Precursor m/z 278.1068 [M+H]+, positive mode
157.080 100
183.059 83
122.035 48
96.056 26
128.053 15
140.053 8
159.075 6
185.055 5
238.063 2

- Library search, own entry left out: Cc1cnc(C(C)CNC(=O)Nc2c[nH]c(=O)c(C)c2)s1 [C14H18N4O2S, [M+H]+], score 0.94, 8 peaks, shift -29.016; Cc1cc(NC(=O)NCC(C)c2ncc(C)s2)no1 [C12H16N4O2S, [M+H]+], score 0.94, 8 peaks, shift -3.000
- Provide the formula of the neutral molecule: C12H15N5OS
- List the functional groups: urea; thiazole
- What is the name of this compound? 3-[2-(5-methyl-1,3-thiazol-2-yl)propyl]-1-(pyridazin-3-yl)urea
- What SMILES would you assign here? N(CC(C)c1ncc(C)s1)C(=O)Nc1cccnn1
- Instrument: Bruker timsTOF Pro 2
- Which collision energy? 20 eV
- Collision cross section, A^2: 161.7
